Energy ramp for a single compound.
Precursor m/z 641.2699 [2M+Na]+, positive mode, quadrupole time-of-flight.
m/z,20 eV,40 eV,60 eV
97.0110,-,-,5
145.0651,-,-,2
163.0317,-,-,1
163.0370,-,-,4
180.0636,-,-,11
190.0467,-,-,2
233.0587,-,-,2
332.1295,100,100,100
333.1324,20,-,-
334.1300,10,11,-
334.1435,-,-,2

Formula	C16H23NO3S
Smiles	CC(C)CC(NC(=O)C1CCC(C(=O)O)C1)c1cccs1
